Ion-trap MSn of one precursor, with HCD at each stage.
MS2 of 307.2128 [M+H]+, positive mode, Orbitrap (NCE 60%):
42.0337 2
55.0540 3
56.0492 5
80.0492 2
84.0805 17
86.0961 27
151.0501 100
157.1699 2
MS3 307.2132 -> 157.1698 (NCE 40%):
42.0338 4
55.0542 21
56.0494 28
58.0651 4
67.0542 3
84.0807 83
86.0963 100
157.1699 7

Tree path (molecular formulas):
C16H27N4O2+ -(C7H6N2O2)-> C9H21N2+
1. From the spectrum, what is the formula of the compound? C16H26N4O2
2. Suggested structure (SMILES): CCN(CC)CC1CCN(C(=O)Nc2ccn(C)c(=O)c2)C1
